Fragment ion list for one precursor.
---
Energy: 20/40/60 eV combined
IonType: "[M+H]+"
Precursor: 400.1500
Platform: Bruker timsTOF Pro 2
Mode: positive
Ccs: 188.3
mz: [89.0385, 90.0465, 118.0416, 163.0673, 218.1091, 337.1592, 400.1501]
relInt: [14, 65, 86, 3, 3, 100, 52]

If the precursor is [M+H]+, then M = 400.1500 - 1.0073 = 399.1427 Da.
Accurate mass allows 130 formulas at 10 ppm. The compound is C21H22FN3O2S (+2.6 ppm, 12 rings plus double bonds).
My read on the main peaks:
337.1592 C20H20FN3O+, loss of CH3OS
89.0385 C7H5+, loss of C14H18FN3O2S
Which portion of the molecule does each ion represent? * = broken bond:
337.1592 *Cc1cccc(C(=O)N2CCC(c3nc4c(F)cccc4[nH]3)CC2)c1
89.0385 *Cc1cccc(*)c1
So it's CS(=O)Cc1cccc(C(=O)N2CCC(c3nc4c(F)cccc4[nH]3)CC2)c1, which fits C21H22FN3O2S.
